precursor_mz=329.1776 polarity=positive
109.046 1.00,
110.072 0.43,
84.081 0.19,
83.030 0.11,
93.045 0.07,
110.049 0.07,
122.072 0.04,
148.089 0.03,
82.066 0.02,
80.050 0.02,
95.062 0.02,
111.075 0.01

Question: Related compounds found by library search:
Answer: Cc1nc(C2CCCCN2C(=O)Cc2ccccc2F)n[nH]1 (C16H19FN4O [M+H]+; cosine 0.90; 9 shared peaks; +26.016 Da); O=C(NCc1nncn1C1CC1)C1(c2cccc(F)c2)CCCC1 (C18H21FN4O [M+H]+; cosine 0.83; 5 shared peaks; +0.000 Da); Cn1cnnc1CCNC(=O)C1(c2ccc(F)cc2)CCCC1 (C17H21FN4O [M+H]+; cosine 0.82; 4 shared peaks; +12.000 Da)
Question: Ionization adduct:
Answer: [M+H]+
Question: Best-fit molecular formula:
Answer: C18H21FN4O
Question: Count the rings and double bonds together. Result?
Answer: 10
Question: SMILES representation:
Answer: Cc1ccc(NC2CCN(C(=O)Cc3cccc(F)c3)CC2)nn1
Question: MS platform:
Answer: Bruker timsTOF Pro 2
Question: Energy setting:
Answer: 60 eV
Question: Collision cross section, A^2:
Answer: 168.7
